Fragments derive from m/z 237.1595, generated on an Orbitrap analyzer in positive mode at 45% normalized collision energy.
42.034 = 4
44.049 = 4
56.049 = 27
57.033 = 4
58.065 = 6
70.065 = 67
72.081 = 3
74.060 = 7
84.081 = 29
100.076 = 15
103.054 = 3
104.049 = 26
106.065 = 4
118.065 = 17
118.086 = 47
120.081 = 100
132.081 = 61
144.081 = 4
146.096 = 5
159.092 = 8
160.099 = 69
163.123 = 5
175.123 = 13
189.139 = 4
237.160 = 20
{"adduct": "[M+H]+", "formula": "C13H20N2O2", "class": "Piperazines", "groups": "alcohol; tertiary amine; aniline nitrogen; benzene ring; piperazine", "smiles": "C1CN(c2ccccc2)CCN1CC(O)CO"}
